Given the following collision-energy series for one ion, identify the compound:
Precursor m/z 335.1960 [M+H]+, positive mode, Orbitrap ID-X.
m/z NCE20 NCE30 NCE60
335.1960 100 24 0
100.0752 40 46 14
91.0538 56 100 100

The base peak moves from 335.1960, C18H27N2O4+, at the lowest energy to 91.0538, C7H7+, at the highest.
Question: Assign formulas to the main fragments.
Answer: 100.0752 C5H10NO+, 91.0538 C7H7+
Question: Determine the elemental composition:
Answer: C18H26N2O4
Question: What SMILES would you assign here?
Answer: O=C(OCc1ccccc1)N1CCCC(O)(CN2CCOCC2)C1
